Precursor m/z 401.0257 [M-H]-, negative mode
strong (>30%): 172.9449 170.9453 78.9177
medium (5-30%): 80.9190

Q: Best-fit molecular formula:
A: C17H15BrN4O3
Q: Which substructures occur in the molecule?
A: amide, benzene ring, pyridine, aryl bromide
Q: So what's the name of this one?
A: 6-(4-bromophenoxy)-N-[1-(3-methyl-1,2,4-oxadiazol-5-yl)ethyl]pyridine-3-carboxamide
Q: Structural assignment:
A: Cc1noc(C(C)NC(=O)c2ccc(Oc3ccc(Br)cc3)nc2)n1
Q: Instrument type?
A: Bruker timsTOF Pro 2
Q: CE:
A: 60 eV
Q: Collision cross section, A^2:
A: 197.7
